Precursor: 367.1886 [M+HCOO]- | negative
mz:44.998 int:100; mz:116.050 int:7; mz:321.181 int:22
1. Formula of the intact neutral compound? C17H26N2O4
2. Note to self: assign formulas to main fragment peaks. 321.181 C17H25N2O4-; 116.050 C8H6N-
3. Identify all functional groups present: alcohol, methoxy, tertiary amine, benzene ring, indole
4. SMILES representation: COCC(O)CN(CCO)CC(O)Cn1ccc2ccccc21
5. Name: 1-[(2-HYDROXY-3-METHOXYPROPYL)(2-HYDROXYETHYL)AMINO]-3-(1H-INDOL-1-YL)PROPAN-2-OL
6. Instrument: Orbitrap ID-X
7. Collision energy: stepped or merged NCE 15/20/60
